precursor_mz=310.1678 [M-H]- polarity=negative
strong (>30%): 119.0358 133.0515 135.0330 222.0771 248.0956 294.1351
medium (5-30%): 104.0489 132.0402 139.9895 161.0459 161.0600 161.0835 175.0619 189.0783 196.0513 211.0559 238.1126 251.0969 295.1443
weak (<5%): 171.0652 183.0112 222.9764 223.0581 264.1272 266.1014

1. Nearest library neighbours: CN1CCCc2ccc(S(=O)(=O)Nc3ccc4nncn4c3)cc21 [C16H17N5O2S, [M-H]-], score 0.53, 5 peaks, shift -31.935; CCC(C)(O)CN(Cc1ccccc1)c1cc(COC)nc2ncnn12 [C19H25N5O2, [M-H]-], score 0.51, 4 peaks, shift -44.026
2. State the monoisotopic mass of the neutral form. 311.1746
3. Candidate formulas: C17H21N5O (+1.5 ppm), C14H22FN5O2 (-2.2 ppm), C16H25NO5 (+5.8 ppm), C11H23F2N5O3 (-5.8 ppm); 20 CHNOPSFCl formulas within 10 ppm
4. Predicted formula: C17H21N5O
5. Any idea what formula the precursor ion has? C17H20N5O-
6. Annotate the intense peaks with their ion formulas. 294.1351 C16H16N5O-, 248.0956 C14H10N5-, 222.0771 C12H8N5-, 189.0783 C9H9N4O-, 161.0835 C8H9N4-, 161.0459 C7H5N4O-, 133.0515 C6H5N4-, 119.0358 C5H3N4-
7. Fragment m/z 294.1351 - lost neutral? CH4
8. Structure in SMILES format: CN(C)c1cccc(C(=O)Nc2cncnc2N2CCCC2)c1
9. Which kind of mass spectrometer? Bruker timsTOF Pro 2
10. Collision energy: 60 eV
11. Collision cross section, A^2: 181.3
